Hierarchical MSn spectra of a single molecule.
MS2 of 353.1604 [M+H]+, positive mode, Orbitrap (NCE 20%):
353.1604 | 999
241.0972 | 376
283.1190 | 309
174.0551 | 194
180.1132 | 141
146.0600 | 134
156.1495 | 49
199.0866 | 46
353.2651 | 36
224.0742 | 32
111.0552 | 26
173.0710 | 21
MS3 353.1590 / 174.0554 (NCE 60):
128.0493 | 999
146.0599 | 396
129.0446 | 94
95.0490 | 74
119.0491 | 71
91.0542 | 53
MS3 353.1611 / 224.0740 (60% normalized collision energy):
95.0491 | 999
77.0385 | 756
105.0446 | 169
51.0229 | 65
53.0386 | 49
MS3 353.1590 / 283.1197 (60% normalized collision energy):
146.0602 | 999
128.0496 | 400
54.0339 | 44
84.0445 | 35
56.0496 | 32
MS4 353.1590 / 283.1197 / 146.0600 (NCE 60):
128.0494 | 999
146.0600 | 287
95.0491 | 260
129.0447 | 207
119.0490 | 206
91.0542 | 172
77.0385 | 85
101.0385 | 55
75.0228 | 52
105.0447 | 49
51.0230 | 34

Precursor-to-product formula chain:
C19H21N4O3+, minus C4H6O gives C15H15N4O2+
Which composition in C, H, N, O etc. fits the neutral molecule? C19H20N4O3
SMILES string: CC(C)c1nc(C2CN(C(=O)c3ccc4ccccc4n3)CCO2)no1
